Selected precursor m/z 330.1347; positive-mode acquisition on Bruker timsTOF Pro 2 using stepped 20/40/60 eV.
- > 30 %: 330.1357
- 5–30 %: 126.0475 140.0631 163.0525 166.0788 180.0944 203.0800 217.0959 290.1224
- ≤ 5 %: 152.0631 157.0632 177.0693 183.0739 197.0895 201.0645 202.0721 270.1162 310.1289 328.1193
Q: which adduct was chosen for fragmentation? [M+H]+
Exact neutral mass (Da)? 329.1264
Formula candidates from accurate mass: C13H20ClF4N3 (-2.3 ppm), C14H15F4N5 (+3.2 ppm), C16H16FN5O2 (-4.2 ppm), C13H20ClN5O3 (+5.9 ppm); 43 CHNOPSFCl formulas within 10 ppm
Which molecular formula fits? C14H15F4N5
Losses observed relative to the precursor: FH (hydrogen fluoride) to 310.1289
Which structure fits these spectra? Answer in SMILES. Cn1cc(C(F)(F)F)nc1C1CCCN(c2ncc(F)cn2)C1
